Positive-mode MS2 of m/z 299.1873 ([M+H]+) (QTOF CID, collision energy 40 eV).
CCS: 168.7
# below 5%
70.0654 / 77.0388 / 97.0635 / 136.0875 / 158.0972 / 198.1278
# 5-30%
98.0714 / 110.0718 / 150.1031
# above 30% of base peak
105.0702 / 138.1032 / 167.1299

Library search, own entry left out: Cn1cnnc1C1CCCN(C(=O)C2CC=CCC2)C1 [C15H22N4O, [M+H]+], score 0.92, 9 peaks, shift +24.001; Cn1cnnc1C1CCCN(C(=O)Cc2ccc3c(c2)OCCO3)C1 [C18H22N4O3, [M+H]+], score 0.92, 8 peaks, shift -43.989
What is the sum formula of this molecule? C17H22N4O
Any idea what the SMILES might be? Cc1ccccc1CC(=O)N1CCCC(c2nncn2C)C1
Assigned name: 1-[3-(4-methyl-4H-1,2,4-triazol-3-yl)piperidin-1-yl]-2-(2-methylphenyl)ethan-1-one
